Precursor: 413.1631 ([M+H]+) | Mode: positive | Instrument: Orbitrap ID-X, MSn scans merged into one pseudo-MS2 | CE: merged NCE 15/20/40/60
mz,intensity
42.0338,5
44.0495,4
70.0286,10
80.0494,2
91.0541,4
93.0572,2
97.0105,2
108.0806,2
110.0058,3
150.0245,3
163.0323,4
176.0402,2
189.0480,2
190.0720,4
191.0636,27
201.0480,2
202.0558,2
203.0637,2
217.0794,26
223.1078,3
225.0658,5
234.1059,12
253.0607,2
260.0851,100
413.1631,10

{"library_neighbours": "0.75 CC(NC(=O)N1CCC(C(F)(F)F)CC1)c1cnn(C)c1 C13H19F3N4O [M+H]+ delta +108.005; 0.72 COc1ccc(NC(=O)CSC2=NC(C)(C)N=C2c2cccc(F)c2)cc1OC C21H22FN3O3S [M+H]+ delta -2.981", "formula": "C21H24N4O3S", "smiles": "COc1cccc(NC(=O)NCCn2nc(-c3ccsc3)cc2C2CC2)c1OC"}
